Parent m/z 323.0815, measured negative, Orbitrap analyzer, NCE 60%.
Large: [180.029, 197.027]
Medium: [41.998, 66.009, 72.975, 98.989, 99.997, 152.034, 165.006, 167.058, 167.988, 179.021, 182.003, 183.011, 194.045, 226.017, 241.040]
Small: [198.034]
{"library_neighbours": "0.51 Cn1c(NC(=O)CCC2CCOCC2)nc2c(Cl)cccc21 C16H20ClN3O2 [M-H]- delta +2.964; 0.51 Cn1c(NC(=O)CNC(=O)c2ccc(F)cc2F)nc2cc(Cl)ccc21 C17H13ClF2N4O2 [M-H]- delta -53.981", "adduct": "[M-H]-", "candidate_formulas": "C16H12F4N2O (+0.6 ppm), C13H16N4O4S (-1.4 ppm), C13H22ClFN2S2 (-2.8 ppm), C15H17ClN2O4 (+3.4 ppm), C8H19F3N4O2S2 (-4.2 ppm); 36 CHNOPSFCl formulas within 5 ppm", "formula": "C13H16N4O4S", "diagnostic_ions": "41.998 = cyanate", "groups": "amide, methoxy, thioether, benzene ring", "smiles": "COc1cc(NC(=O)CSc2cn[nH]n2)cc(OC)c1OC"}
